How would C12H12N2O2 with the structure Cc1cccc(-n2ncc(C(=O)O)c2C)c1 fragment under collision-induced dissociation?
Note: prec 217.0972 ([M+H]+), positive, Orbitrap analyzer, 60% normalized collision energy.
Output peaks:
65.038 = 29
91.054 = 100 <C7H7+>
105.070 = 12
109.065 = 18
117.057 = 42
130.065 = 45
131.073 = 48
132.081 = 17
